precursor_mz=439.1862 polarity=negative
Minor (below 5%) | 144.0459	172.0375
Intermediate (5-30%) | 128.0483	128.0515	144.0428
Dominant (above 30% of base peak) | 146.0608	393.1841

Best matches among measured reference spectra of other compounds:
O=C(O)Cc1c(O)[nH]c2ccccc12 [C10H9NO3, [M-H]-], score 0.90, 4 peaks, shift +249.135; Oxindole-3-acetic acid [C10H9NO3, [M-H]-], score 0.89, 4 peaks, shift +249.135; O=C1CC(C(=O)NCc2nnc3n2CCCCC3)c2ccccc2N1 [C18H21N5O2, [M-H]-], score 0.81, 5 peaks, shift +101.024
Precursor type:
[M+HCOO]-
Possible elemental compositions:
C23H29ClF2O (+1.3 ppm), C17H31ClN2O6 (+2.4 ppm), C23H26N2O4 (-3.2 ppm), C21H31O5P (-7.4 ppm); 91 CHNOPSFCl formulas within 10 ppm
Based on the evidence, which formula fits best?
C23H26N2O4
Fragmentation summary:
393.1841 C23H25N2O4-; 146.0608 C9H8NO-; 128.0515 C9H6N-
Identify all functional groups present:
amide; lactam; benzene ring
Give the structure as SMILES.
O=C1CC(C(=O)NCc2ccc(COC3CCOCC3)cc2)c2ccccc2N1
Instrument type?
Bruker timsTOF Pro 2
Energy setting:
40 eV
Collision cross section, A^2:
203.4
